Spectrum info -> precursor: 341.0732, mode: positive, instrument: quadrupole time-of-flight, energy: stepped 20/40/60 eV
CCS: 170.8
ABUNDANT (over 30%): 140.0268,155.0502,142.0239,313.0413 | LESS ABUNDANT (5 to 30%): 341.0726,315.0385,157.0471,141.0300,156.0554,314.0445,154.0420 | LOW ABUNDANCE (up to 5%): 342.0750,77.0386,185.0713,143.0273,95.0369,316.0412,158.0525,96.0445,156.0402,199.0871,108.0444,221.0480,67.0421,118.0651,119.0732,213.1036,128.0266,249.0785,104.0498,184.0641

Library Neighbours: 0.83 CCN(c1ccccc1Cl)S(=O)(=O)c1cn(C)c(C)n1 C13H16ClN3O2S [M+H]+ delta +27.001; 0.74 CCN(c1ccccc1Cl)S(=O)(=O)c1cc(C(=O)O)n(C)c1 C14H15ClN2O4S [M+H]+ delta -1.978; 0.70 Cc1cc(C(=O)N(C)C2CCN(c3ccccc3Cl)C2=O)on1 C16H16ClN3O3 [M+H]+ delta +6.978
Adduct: [M+H]+
Neutral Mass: 340.0648
Candidate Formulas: C15H17ClN2O3S (+3.2 ppm), C10H17FN4O4S2 (-4.7 ppm), C13H13FN4O4S (+5.2 ppm), C11H21ClF3O2PS (+5.5 ppm); 117 CHNOPSFCl formulas within 10 ppm
Formula: C15H17ClN2O3S
Precursor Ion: C15H18ClN2O3S+
Smiles: CCOc1ccncc1S(=O)(=O)N(CC)c1ccccc1Cl
